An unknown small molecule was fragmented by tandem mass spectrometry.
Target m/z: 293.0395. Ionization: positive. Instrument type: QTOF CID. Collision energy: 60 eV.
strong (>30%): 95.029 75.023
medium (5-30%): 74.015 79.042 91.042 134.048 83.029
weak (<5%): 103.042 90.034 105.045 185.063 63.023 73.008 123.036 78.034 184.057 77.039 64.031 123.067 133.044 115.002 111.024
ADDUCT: [M+H]+
PRECURSOR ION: C13H10FN2O3S+
FORMULA: C13H9FN2O3S
GROUPS: aniline nitrogen, sulfonamide, benzene ring, aryl fluoride
SMILES: O=S(=O)(Nc1noc2ccccc12)c1ccccc1F
